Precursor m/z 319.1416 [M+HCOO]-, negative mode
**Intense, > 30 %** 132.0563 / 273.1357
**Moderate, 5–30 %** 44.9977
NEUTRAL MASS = 274.1430
CANDIDATE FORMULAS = C14H18N4O2 (+1.5 ppm), C11H19FN4O3 (-2.6 ppm), C14H26OS2 (+3.2 ppm), C9H19ClN8 (+4.7 ppm); 8 CHNOPSFCl formulas within 5 ppm
FORMULA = C14H18N4O2
SMILES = CC1(NC(=O)Nc2ccn3ccnc3c2)CCCOC1
INSTRUMENT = Orbitrap ID-X
COLLISION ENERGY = NCE 20
